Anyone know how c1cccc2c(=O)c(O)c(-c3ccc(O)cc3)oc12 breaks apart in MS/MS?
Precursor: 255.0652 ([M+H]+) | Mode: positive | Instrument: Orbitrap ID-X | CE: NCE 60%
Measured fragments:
255.0655 14 C15H11O4+
209.0602 4 C14H9O2+
199.0756 4
197.0599 4
181.0650 46
171.0805 3
165.0699 7
153.0699 19
152.0621 15
133.0284 20 C8H5O2+
128.0622 6
121.0284 100
111.0440 9
107.0491 6
105.0334 40
95.0491 24 C6H7O+
93.0334 5 C6H5O+
79.0542 5 C6H7+
77.0385 6 C6H5+
65.0385 14 C5H5+
